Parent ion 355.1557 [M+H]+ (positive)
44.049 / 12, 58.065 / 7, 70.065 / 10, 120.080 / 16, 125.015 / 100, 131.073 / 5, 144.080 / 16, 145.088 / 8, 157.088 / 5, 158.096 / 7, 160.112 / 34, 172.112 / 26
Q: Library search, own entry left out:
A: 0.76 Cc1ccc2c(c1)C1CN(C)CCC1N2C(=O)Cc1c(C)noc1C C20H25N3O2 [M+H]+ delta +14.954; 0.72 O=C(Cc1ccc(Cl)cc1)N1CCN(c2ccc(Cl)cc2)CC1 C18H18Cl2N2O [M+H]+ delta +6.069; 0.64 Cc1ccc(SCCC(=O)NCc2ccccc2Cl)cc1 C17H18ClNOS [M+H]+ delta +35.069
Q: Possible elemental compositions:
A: C19H27FOS2 (-0.9 ppm), C15H24F2O7 (-1.7 ppm), C22H26S2 (+2.3 ppm), C16H28F2O2S2 (-4.1 ppm), C21H23ClN2O (-4.1 ppm); 36 CHNOPSFCl formulas within 5 ppm
Q: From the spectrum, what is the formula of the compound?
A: C21H23ClN2O
Q: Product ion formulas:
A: 172.112 C12H14N+, 160.112 C11H14N+, 144.080 C10H10N+, 125.015 C7H6Cl+, 120.080 C8H10N+
Q: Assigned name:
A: 5-[(4-chlorophenyl)acetyl]-2,8-dimethyl-2,3,4,4a,5,9b-hexahydro-1H-pyrido[4,3-b]indole
Q: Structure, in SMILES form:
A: Cc1ccc2c(c1)C1CN(C)CCC1N2C(=O)Cc1ccc(Cl)cc1
Q: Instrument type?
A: Orbitrap ID-X
Q: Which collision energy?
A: 60% (normalized)
